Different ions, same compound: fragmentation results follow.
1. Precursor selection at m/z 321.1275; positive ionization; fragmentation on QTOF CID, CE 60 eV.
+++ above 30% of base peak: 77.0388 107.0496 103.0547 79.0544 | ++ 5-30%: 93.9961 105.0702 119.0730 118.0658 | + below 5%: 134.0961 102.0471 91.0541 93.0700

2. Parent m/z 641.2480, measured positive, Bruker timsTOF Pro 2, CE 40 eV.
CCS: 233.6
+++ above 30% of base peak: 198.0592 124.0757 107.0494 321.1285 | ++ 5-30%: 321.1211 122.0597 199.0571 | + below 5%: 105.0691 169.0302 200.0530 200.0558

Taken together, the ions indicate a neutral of 320.1202 from 321.1275 as [M+H]+; 320.1204 from 641.2480 as [2M+H]+.
Composition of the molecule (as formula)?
C16H20N2O3S
Which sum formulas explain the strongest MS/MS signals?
from the [M+H]+ precursor, 107.0496 C7H7O+, 103.0547 C8H7+, 93.9961 CH4NO2S+, 79.0544 C6H7+, 77.0388 C6H5+
SMILES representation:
CNS(=O)(=O)c1cccc(C(C)NCc2cccc(O)c2)c1
